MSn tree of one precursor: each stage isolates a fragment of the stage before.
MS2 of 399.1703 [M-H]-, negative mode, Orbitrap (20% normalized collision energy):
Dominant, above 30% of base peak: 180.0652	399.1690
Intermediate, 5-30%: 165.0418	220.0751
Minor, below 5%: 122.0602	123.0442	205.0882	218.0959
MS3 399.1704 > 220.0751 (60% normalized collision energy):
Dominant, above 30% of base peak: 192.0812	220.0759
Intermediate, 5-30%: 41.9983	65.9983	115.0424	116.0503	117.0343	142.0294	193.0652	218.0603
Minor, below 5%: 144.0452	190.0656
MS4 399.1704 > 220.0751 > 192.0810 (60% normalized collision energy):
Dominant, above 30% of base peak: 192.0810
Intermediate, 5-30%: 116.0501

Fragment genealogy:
C25H23N2O3- -(C10H13NO2)-> C15H10NO- -(CO)-> C14H10N-
1. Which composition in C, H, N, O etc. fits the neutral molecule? C25H24N2O3
2. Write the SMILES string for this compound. COc1ccc(OCC(=O)NCC(c2ccccc2)c2c[nH]c3ccccc23)cc1
